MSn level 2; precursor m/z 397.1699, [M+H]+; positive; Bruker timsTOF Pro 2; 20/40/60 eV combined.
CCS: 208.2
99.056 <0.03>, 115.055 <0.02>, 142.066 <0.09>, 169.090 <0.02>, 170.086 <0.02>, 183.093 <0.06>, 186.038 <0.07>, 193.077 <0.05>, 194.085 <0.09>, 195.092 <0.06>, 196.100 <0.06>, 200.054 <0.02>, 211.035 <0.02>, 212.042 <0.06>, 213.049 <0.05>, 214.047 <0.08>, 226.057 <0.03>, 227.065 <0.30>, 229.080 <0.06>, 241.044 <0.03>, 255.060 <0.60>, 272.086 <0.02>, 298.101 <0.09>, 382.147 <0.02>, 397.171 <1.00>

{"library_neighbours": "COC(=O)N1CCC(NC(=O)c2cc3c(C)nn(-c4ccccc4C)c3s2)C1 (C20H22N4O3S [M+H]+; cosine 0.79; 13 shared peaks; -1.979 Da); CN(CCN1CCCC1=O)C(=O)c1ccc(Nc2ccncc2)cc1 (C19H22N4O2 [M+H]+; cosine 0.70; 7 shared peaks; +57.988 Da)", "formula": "C21H24N4O2S", "fragments": "298.101 C16H16N3OS+; 255.060 C14H11N2OS+; 241.044 C13H9N2OS+; 229.080 C13H13N2S+; 227.065 C13H11N2S+; 213.049 C12H9N2S+; 99.056 C4H7N2O+", "smiles": "Cc1ccccc1-n1nc(C)c2cc(C(=O)NC3CCN(C(C)C)C3=O)sc21"}
